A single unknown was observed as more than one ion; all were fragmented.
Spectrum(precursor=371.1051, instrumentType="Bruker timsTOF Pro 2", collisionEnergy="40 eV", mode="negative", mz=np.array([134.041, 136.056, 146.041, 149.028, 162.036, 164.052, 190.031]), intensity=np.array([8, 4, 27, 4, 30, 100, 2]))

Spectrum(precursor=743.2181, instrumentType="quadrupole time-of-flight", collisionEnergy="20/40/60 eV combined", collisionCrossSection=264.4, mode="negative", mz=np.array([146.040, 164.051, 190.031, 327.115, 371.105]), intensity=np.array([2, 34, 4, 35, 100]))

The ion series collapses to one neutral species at 372.1124 from 371.1051 as [M-H]-, 372.1127 from 743.2181 as [2M-H]-.
MolecularFormula:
C19H17FN2O5
Note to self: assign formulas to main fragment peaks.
from the [2M-H]- precursor, 371.105 C19H16FN2O5-; 327.115 C18H16FN2O3-; 190.031 C10H5FNO2-; 164.051 C9H7FNO-
Proposed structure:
COc1ccc(CNC(=O)C2CC(=O)Nc3cc(F)ccc32)cc1C(=O)O
